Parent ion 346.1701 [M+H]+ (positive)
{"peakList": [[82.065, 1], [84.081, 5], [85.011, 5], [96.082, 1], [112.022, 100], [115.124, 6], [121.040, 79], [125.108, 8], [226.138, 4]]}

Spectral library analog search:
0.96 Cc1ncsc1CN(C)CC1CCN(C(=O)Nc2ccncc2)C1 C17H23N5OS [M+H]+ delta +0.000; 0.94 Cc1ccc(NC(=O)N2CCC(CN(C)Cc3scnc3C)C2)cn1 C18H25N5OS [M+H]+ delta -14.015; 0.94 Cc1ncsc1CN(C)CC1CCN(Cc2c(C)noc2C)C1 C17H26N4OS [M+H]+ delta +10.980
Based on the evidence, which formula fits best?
C17H23N5OS
Translate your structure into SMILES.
Cc1ncsc1CN(C)CC1CCN(C(=O)Nc2cccnc2)C1
Which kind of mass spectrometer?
Bruker timsTOF Pro 2
Collision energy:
40 eV
CCS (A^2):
179.0
